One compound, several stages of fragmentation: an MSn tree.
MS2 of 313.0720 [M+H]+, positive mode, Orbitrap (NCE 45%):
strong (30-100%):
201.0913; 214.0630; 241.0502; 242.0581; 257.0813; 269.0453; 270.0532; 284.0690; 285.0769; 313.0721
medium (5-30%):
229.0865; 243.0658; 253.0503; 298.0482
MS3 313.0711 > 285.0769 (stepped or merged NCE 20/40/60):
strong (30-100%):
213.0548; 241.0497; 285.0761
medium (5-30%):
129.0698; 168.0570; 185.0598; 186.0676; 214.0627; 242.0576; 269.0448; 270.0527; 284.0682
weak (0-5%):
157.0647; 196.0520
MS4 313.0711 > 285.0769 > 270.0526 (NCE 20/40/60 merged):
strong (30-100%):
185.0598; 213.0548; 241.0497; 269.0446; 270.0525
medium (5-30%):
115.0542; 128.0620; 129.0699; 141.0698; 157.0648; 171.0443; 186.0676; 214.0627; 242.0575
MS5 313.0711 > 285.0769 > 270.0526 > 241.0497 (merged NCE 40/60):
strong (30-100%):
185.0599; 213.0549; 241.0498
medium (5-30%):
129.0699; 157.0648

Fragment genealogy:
C17H13O6+ -(CO)-> C16H13O5+ -(CH3)-> C15H10O5+ -(CHO)-> C14H9O4+
- Formula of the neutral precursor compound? C17H12O6
- What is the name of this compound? AFLATOXIN B1
- Propose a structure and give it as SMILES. COc1cc2c(c3oc(=O)c4c(c13)CCC4=O)C1C=COC1O2
- What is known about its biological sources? Homo sapiens
